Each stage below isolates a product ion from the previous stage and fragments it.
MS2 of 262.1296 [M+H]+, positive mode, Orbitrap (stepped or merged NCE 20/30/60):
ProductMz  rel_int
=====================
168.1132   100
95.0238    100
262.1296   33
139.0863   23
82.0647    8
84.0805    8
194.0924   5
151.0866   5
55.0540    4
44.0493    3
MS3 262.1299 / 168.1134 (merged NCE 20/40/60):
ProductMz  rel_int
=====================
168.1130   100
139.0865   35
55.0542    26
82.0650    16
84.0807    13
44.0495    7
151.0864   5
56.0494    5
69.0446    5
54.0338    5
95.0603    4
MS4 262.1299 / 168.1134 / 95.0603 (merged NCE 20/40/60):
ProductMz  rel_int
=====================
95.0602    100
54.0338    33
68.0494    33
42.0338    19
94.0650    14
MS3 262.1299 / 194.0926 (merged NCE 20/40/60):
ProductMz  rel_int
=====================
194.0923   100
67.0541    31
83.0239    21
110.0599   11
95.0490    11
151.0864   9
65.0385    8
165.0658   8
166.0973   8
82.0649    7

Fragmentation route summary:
C12H16N5O2+, minus C4H2N2O gives C8H14N3O+, minus C3H7NO gives C5H7N2+
C12H16N5O2+, minus C3H4N2 gives C9H12N3O2+
FORMULA	C12H15N5O2
SMILES	Cc1noc(C2CCCN(C(=O)c3cn[nH]c3)C2)n1
